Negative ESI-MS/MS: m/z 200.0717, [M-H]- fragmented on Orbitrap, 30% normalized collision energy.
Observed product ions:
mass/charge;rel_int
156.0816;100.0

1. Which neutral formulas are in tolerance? C12H11NO2 (0.0 ppm), C4H13ClFN5O (-1.4 ppm), C5H11N7S (-3.4 ppm), C7H12ClN5 (+4.2 ppm), C7H14F3NS (-4.6 ppm)
2. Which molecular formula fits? C12H11NO2
3. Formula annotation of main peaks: 156.0816 C11H10N-
4. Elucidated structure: Cc1nc2ccccc2c(C)c1C(=O)O
